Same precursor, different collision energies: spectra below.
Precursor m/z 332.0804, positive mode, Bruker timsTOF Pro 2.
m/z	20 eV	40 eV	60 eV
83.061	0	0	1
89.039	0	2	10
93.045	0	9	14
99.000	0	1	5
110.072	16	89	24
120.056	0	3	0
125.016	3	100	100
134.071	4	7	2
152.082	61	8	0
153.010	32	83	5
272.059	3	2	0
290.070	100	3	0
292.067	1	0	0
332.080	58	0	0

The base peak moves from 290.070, C14H13ClN3O2+, at the lowest energy to 125.016, C7H6Cl+, at the highest.
ADDUCT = [M+H]+
FRAGMENTS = 290.070 C14H13ClN3O2+, 153.010 C8H6ClO+, 152.082 C7H10N3O+, 125.016 C7H6Cl+, 110.072 C5H8N3+, 93.045 C5H5N2+
FORMULA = C16H14ClN3O3
SMILES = CC(=O)Nc1cccnc1NC(=O)C1COc2ccc(Cl)cc21
NAME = 5-chloro-N-(3-acetamidopyridin-2-yl)-2,3-dihydro-1-benzofuran-3-carboxamide
